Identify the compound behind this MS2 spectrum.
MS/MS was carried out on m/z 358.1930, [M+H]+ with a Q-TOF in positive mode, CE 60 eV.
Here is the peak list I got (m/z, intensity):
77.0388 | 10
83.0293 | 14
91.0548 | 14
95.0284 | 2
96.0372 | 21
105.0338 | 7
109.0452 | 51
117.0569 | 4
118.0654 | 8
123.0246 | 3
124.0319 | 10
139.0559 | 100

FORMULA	C20H24FN3O2
SMILES	c1cc(CNCC2CC(=O)N(CC)C2c2cccnc2)c(F)c(OC)c1
